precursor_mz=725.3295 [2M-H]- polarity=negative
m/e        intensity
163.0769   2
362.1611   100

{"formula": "C19H25NO6", "precursor_ion": "C38H49N2O12-", "smiles": "CC1(C)Cc2cccc(OCC(=O)N(CC(=O)O)C3CCOCC3)c2O1", "name": "2-{2-[(2,2-dimethyl-2,3-dihydro-1-benzofuran-7-yl)oxy]-N-(oxan-4-yl)acetamido}acetic acid", "instrument": "Bruker timsTOF Pro 2", "collision_energy": "20 eV", "ccs": "266.9"}
